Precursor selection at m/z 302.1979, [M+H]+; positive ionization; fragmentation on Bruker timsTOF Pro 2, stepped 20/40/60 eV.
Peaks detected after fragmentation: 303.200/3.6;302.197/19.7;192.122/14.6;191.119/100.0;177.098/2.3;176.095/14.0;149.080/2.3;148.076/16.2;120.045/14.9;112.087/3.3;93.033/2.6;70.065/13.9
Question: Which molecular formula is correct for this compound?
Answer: C16H23N5O
Question: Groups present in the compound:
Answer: phenol, tertiary amine, aniline nitrogen, benzene ring, piperazine
Question: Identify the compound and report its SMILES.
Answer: CCc1nnc(CN2CCN(c3ccccc3O)CC2)n1C
